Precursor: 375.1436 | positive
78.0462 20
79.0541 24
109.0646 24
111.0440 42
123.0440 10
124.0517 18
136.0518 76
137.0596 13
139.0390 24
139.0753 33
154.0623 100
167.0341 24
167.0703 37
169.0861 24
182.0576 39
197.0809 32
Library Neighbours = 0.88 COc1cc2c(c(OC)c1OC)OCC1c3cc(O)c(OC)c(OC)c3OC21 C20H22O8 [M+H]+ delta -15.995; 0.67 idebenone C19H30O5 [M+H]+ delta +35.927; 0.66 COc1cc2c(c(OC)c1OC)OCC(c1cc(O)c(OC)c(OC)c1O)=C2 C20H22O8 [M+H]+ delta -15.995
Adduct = [M+H]+
Candidate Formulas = C20H22O7 (-0.6 ppm), C14H29ClFN2O2PS (+0.9 ppm), C21H23FO3S (+3.0 ppm); 54 CHNOPSFCl formulas within 5 ppm
Formula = C20H22O7
Class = Phenylpropanoids and polyketides > Isoflavonoids > Furanoisoflavonoids
Smiles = COc1cc2c(cc1OC)C1Oc3c(cc(OC)c(OC)c3OC)C1CO2
Name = 2,3,8,9,10-pentamethoxy-6a,11a-dihydro-6H-[1]benzofuro[3,2-c]chromene
Instrument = Orbitrap ID-X
Collision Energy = 60% (normalized)
